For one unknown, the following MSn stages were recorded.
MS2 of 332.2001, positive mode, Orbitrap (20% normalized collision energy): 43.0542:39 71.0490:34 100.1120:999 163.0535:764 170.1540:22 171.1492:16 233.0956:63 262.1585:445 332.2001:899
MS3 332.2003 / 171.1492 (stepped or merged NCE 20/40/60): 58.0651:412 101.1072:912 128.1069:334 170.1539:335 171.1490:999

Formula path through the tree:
C15H30N3O3S+, minus C6H11NO2S gives C9H19N2O+
1. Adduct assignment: [M+H]+
2. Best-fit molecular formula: C15H29N3O3S
3. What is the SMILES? CC1CCCCN1S(=O)(=O)N1CCCN(C(=O)C(C)C)CC1
